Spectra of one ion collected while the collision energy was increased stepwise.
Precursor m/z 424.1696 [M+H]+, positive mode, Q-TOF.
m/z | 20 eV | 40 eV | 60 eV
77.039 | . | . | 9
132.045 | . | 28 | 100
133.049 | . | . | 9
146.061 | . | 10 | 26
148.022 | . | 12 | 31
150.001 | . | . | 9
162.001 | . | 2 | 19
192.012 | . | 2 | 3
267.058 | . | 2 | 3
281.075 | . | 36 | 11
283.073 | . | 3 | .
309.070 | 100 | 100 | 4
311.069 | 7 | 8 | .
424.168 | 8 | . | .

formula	C23H25N3O3S
smiles	c1(SCC(=O)N2CC(C)OC(C)C2)nc2ccccc2c(=O)n1-c1ccc(C)cc1
